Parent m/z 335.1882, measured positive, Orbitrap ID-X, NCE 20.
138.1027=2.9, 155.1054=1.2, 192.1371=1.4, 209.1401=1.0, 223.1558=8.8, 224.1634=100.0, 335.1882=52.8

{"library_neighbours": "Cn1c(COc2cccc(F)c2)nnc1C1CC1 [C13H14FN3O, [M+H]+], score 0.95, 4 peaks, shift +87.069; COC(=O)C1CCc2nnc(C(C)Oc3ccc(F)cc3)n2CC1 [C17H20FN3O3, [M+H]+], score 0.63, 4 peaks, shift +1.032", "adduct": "[M+H]+", "formula": "C17H23FN4O2", "fragments": "223.1558 C11H19N4O+", "groups": "methoxy; benzene ring; piperidine; aryl fluoride", "smiles": "COC1CCN(c2nnc(C(C)Oc3ccccc3F)n2C)CC1"}
